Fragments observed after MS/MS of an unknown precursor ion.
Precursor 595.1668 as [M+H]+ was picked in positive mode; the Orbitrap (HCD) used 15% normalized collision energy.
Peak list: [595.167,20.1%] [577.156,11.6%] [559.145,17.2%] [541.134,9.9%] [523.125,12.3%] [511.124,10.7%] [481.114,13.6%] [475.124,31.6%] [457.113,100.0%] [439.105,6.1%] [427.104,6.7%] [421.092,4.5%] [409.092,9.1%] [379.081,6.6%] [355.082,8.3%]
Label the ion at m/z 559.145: C27H27O13+
Neutral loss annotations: H4O2 (two waters) to 559.145
State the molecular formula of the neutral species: C27H30O15
Compound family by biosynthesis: Shikimates and Phenylpropanoids; Isoflavonoids; Isoflavones
Functional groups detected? phenol; alcohol; benzene ring
So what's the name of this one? Paniculatin
Structure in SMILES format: O=c1c(-c2ccc(O)cc2)coc2c(C3OC(CO)C(O)C(O)C3O)c(O)c(C3OC(CO)C(O)C(O)C3O)c(O)c12
